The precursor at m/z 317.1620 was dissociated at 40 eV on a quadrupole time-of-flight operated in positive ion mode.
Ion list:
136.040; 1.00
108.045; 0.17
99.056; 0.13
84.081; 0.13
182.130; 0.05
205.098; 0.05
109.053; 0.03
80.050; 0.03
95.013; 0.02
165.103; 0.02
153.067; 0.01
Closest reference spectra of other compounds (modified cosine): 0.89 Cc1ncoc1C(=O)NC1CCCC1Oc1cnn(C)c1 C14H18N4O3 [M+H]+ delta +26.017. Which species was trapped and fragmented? [M+H]+. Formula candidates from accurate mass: C13H27ClF2N2S (-1.4 ppm), C16H20N4O3 (+3.7 ppm), C10H21N8O2P (+7.0 ppm); 35 CHNOPSFCl formulas within 10 ppm. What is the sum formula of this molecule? C16H20N4O3. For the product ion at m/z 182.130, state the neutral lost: C7H5NO2. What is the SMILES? Cc1nc(O)ccc1C(=O)NC1CCCC1Oc1cnn(C)c1.
